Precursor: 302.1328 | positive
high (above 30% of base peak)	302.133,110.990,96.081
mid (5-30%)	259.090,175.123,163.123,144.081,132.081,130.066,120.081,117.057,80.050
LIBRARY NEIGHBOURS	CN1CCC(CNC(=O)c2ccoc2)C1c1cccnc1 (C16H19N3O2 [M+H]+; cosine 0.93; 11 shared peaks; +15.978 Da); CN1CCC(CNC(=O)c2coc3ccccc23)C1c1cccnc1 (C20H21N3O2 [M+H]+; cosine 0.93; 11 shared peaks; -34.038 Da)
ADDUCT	[M+H]+
NEUTRAL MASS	301.1249
FORMULA	C16H19N3OS
FRAGMENTS	175.123 C11H15N2+, 163.123 C10H15N2+, 132.081 C9H10N+, 120.081 C8H10N+, 117.057 C8H7N+, 110.990 C5H3OS+, 96.081 C6H10N+, 80.050 C5H6N+
GROUPS	amide, tertiary amine, pyridine, pyrrolidine, thiophene
SMILES	c1ccc(C(=O)NCC2CCN(C)C2c2cccnc2)s1
INSTRUMENT	Bruker timsTOF Pro 2
COLLISION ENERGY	20/40/60 eV combined
CCS	171.2
